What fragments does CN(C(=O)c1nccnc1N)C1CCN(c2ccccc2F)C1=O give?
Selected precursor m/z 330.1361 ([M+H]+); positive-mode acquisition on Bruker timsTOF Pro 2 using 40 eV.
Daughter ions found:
67.029;0.08|94.040;1.00 = C4H4N3+|96.056;0.03 = C4H6N3+|122.035;0.24 = C5H4N3O+|124.056;0.51 = C7H7FN+|150.069;0.03|162.066;0.03 = C8H8N3O+|179.093;0.08 = C8H11N4O+|191.094;0.02|207.093;0.04 = C11H12FN2O+
209.109;0.03 = C11H14FN2O+
CCS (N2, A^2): 173.2
